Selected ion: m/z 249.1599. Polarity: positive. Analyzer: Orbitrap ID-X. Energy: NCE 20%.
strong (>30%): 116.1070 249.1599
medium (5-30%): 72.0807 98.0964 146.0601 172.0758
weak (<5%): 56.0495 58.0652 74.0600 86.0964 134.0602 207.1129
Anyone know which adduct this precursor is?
[M+H]+
What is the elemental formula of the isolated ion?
C14H21N2O2+
Identify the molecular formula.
C14H20N2O2
What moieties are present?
alcohol, secondary amine, benzene ring, indole
Deduced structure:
c1cc(OCC(O)CNC(C)C)c2cc[nH]c2c1
What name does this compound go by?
pindolol
